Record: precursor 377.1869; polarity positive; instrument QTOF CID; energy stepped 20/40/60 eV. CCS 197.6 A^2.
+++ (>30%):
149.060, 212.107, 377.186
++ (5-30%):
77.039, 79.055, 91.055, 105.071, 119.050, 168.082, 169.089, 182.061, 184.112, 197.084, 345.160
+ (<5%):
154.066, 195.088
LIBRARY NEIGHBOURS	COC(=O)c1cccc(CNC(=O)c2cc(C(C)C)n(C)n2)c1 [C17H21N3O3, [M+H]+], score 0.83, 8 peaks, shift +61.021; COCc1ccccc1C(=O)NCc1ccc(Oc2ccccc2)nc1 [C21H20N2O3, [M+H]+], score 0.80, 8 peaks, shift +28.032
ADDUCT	[M+H]+
FORMULA	C23H24N2O3
FRAGMENTS	212.107 C14H14NO+; 197.084 C13H11NO+; 184.112 C13H14N+; 169.089 C12H11N+; 149.060 C9H9O2+; 119.050 C8H7O+; 105.071 C8H9+; 91.055 C7H7+
SMILES	COCc1ccccc1C(=O)NCc1ccc(Oc2cc(C)ccc2C)nc1
